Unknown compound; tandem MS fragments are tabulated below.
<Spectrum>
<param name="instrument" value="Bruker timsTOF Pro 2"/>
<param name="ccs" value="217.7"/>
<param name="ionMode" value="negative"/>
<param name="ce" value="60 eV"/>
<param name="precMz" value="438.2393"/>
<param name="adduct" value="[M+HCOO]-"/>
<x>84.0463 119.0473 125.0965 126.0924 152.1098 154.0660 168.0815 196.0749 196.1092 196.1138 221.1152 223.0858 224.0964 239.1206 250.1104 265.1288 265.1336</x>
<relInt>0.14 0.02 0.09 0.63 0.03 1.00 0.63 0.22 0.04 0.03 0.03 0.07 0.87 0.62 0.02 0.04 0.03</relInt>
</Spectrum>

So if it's [M+HCOO]-, the molecule itself is 438.2393 - 44.9982 = 393.2411 Da.
A 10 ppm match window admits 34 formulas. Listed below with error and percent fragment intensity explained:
C24H31N3O2 -1.3 ppm, 100%
C17H28FN9O +2.6 ppm, 100%
C17H31N9S -3.1 ppm, 99%
C20H27N9 +5.5 ppm, 100%
C22H36NO3P -5.6 ppm, 99%
The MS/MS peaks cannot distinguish C24H31N3O2 from C20H27N9. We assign C24H31N3O2 (-1.3 ppm error, RDBE 11).
So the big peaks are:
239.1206 C15H15N2O-, loss of C10H17NO3
196.0749 C13H10NO-, loss of C12H22N2O3
168.0815 C12H10N-, loss of C13H22N2O4
154.0660 C11H8N-, loss of C14H24N2O4
126.0924 C7H12NO-, loss of C18H20N2O3
Compound: CC(CC(=O)NC(C)c1ccc(-c2ccncc2)cc1)NC(=O)C1CCCCC1; Formula: C24H31N3O2
